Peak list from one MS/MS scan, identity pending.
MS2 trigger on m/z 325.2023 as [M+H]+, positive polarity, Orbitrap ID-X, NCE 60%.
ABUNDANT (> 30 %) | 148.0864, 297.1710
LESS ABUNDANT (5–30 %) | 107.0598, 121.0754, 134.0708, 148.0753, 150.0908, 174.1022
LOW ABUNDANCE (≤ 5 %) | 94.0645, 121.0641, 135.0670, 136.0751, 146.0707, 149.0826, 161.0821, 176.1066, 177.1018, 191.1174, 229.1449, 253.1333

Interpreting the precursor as [M+H]+ gives M = 325.2023 - 1.0073, i.e. 324.1950 Da.
12 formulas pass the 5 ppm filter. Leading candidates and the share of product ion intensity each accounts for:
C19H24N4O 0.0 ppm, 100%
C11H26ClFN8 -0.8 ppm, 39%
C16H25FN4O2 -3.5 ppm, 100%
C12H21FN10 +4.8 ppm, 58%
Coverage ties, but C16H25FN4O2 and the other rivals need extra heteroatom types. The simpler C19H24N4O is right (0.0 ppm; RDBE 10).
Going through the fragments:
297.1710 C17H21N4O+, loss of ethylene (C2H4)
174.1022 C10H12N3+, loss of C9H13NO
148.0864 C8H10N3+, loss of C11H15NO
148.0753 C9H10NO+, loss of C10H15N3
134.0708 C7H8N3+, loss of C12H17NO
121.0754 C7H9N2+, loss of C12H16N2O
107.0598 C6H7N2+, loss of C13H18N2O
Which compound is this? 4-cyclobutyl-6-[4-(3-methoxyphenyl)piperazin-1-yl]pyrimidine, C19H24N4O, SMILES COc1cccc(N2CCN(c3cc(C4CCC4)ncn3)CC2)c1.
